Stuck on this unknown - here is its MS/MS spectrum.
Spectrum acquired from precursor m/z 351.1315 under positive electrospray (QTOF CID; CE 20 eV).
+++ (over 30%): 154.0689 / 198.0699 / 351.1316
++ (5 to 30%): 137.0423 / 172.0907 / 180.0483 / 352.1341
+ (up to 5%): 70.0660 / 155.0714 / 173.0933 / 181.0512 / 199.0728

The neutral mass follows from [M+H]+ as 351.1315 - 1.0073 = 350.1242 Da.
Formula: C16H22N4OS2, +2.1 ppm, RDBE 8 (one of 85 candidates at 10 ppm).
Given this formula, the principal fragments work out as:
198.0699 C8H12N3OS+, loss of C8H11NS
180.0483 C9H10NOS+, loss of C7H13N3S
172.0907 C7H14N3S+, loss of C9H9NOS
154.0689 C8H12NS+, loss of C8H11N3OS
137.0423 C8H9S+, loss of C8H14N4OS
Substructure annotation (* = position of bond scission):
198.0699 *C(=O)Nc1nnc(C(CC)CC)s1
180.0483 *C(=O)N1CCCC1c1cccs1
172.0907 *Nc1nnc(C(CC)CC)s1
154.0689 *N1CCCC1c1cccs1
Identified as N-[5-(pentan-3-yl)-1,3,4-thiadiazol-2-yl]-2-(thiophen-2-yl)pyrrolidine-1-carboxamide (C16H22N4OS2); SMILES: c1ccc(C2CCCN2C(=O)Nc2nnc(C(CC)CC)s2)s1
Any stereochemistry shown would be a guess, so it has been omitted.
